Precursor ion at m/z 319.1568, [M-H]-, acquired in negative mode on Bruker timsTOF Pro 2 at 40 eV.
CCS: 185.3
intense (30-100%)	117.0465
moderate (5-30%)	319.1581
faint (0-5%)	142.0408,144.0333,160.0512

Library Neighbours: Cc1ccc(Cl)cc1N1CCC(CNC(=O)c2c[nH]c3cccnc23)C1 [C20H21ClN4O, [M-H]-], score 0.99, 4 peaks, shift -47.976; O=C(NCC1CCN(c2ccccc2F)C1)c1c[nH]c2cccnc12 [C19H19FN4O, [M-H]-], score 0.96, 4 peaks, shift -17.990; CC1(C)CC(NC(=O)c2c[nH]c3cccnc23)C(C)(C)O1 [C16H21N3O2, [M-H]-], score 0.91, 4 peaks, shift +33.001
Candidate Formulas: C11H22ClFN8 (+0.2 ppm), C13H25ClF4N2 (-0.5 ppm), C19H20N4O (+1.1 ppm), C15H25FO6 (+1.7 ppm), C16H24N4OS (-9.4 ppm); 31 CHNOPSFCl formulas within 10 ppm
Formula: C19H20N4O
Fragments: 144.0333 C8H4N2O-; 142.0408 C8H4N3-; 117.0465 C7H5N2-
Smiles: O=C(NCC1CCN(c2ccccc2)C1)c1c[nH]c2cccnc12
